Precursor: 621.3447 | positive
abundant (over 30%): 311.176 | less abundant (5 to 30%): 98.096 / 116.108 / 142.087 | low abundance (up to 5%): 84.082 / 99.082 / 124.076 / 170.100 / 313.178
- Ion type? [2M+H]+
- Neutral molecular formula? C16H23FN2O3
- What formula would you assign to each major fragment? 311.176 C16H24FN2O3+; 142.087 C7H12NO2+; 116.108 C6H14NO+; 98.096 C6H12N+
- Resolved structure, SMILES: COc1cc(CCNC(=O)N2CCC(C(C)O)C2)ccc1F
- Instrument: Bruker timsTOF Pro 2
- Collision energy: 20/40/60 eV combined
- CCS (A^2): 241.5
